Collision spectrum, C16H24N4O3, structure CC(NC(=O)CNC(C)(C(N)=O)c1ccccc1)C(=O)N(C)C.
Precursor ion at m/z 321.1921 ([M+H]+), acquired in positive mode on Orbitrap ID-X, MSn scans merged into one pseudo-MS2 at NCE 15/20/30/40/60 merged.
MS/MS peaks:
abundant [30-100%]: 91.0542 / 120.0807 [C8H10N+] / 65.0385 / 103.0541 [C8H7+] / 56.0494 [C3H6N+] / 42.0338 [C2H4N+]
less abundant [5-30%]: 148.0756 [C9H10NO+] / 132.0807 [C9H10N+] / 203.1178 [C12H15N2O+] / 51.0229 / 95.0491 / 177.1022 [C10H13N2O+] / 44.0495 [C2H6N+] / 77.0385 [C6H5+] / 101.0708 [C4H9N2O+] / 160.0756 [C10H10NO+]
